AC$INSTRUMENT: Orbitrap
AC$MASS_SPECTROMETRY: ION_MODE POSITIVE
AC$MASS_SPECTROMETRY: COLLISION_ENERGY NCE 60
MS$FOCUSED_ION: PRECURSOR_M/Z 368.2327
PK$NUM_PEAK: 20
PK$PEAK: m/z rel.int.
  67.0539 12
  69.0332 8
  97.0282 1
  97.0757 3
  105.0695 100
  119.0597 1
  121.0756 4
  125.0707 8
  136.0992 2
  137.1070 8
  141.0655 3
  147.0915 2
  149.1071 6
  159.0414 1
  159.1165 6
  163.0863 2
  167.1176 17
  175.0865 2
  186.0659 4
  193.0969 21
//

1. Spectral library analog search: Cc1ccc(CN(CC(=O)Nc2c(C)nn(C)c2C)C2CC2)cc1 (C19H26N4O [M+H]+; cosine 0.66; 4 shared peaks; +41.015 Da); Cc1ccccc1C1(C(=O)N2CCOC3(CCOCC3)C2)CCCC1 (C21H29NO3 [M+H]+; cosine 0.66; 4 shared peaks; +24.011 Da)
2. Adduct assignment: [M+H]+
3. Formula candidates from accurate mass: C22H29N3O2 (-1.5 ppm), C13H31FN7O2P (-1.8 ppm), C17H29F4N3O (+2.0 ppm), C16H35Cl2N5 (-4.2 ppm); 16 CHNOPSFCl formulas within 5 ppm
4. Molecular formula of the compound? C22H29N3O2
5. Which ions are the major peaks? 193.0969 C10H13N2O2+; 167.1176 C9H15N2O+; 105.0695 C8H9+
6. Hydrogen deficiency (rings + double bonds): 10
7. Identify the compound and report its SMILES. CCn1ccnc1C1OCCC1C(=O)NC1(c2cccc(C)c2)CCCC1
